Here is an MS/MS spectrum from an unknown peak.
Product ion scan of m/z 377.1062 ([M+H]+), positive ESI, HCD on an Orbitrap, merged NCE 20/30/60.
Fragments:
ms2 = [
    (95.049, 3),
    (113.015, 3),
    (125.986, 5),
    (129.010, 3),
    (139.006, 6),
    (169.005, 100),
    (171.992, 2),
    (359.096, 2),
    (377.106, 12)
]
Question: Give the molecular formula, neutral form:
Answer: C19H18ClFN2O3
Question: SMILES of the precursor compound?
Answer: COc1ccc(Cl)cc1C(=O)NCC1CC(=O)N(c2ccc(F)cc2)C1
